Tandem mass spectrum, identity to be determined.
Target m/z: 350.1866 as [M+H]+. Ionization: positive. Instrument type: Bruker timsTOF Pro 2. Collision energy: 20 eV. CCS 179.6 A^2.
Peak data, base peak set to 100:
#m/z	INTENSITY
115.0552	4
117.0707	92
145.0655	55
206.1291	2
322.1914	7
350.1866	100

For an [M+H]+ ion, the uncharged species has mass 350.1866 - 1.0073 = 349.1793 Da.
The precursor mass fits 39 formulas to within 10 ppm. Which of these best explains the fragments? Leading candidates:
C21H23N3O2 +0.8 ppm, 100%
C18H24FN3O3 -2.4 ppm, 100%
C19H28NO3P -3.9 ppm, 100%
Rather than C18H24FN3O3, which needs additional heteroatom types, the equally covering C21H23N3O2 is selected (+0.8 ppm, RDBE 12).
Main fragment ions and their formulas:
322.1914 C20H24N3O+, loss of carbon monoxide (CO)
145.0655 C10H9O+, loss of C11H15N3O
117.0707 C9H9+, loss of C12H15N3O2
115.0552 C9H7+, loss of C12H17N3O2
Matched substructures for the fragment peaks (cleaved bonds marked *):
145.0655 *C(=O)C1(c2ccccc2)CC1
117.0707 *C1(c2ccccc2)CC1
115.0552 *C1(c2ccccc2)CC1
Structure: O=C(NC1CCN(C(=O)C2(c3ccccc3)CC2)CC1)c1cccnc1 (C21H23N3O2).
